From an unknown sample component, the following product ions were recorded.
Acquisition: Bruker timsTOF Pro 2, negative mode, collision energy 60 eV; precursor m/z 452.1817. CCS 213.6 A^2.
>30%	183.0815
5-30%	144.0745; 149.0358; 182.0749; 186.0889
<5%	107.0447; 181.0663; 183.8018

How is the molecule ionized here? [M+CH3COO]-. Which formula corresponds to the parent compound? C22H23N3O4. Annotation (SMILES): Cc1nnc(C2CC(O)CN2C(=O)COc2ccccc2Cc2ccccc2)o1. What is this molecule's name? 2-(2-benzylphenoxy)-1-[(2R,4R)-4-hydroxy-2-(5-methyl-1,3,4-oxadiazol-2-yl)pyrrolidin-1-yl]ethan-1-one.
